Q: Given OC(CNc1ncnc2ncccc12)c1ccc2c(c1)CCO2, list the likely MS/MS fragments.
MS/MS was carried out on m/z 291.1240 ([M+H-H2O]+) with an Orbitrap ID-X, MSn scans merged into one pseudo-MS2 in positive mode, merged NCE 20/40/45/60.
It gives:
{"data": [[76.0181, 4], [77.0384, 4], [79.0541, 4], [91.0539, 4], [103.0289, 3], [105.0696, 3], [115.0539, 8], [117.0695, 6], [120.0553, 12], [133.0644, 17], [145.0643, 10], [172.0754, 3], [218.0838, 3], [222.0914, 3], [246.1025, 4], [247.0865, 22], [248.0819, 4], [264.1130, 53], [274.0978, 5], [291.1242, 100]]}
